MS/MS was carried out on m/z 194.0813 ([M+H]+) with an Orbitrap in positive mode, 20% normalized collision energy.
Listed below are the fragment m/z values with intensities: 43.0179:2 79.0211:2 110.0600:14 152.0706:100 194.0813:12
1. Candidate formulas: C10H11NO3 (+0.7 ppm), C8H13F2NS (+1.8 ppm)
2. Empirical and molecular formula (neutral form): C10H11NO3
3. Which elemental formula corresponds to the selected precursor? C10H12NO3+
4. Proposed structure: CC(=O)Nc1ccc(OC(C)=O)cc1
5. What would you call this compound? Diacetamate
